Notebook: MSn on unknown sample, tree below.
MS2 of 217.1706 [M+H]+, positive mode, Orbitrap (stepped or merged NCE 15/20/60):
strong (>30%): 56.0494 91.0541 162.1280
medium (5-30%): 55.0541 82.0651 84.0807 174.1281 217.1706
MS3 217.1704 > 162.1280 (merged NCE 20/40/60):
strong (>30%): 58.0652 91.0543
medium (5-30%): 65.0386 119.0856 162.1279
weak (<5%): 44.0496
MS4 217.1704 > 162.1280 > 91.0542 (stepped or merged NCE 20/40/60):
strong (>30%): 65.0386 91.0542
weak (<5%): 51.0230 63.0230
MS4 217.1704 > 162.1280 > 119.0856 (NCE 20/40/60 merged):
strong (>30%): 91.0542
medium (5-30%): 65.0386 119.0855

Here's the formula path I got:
C14H21N2+ -(C3H5N)-> C11H16N+ -(C4H9N)-> C7H7+
C14H21N2+ -(C3H5N)-> C11H16N+ -(C2H5N)-> C9H11+
Candidate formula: C14H20N2
Exam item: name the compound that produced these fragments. GSK-LSD1
Output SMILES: c1ccc(C2CC2NC2CCNCC2)cc1
